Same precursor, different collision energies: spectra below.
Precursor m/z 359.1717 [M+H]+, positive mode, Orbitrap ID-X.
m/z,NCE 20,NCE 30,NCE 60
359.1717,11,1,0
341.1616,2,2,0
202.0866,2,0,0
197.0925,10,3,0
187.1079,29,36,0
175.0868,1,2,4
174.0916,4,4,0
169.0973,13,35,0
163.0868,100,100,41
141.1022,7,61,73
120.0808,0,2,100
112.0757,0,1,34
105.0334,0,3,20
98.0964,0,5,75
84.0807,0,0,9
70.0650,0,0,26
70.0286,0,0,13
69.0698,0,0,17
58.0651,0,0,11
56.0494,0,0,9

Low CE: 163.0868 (C9H11N2O+) most intense. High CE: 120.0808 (C8H10N+) most intense.
Fragments	169.0973 C8H13N2O2+; 163.0868 C9H11N2O+; 141.1022 C7H13N2O+; 120.0808 C8H10N+; 112.0757 C6H10NO+; 105.0334 C7H5O+; 98.0964 C6H12N+; 70.0650 C4H8N+
Formula	C18H22N4O4
Smiles	CCC1(CC)NC(=O)N(CC(=O)Nc2ccc3c(c2)C(=O)NCC3)C1=O
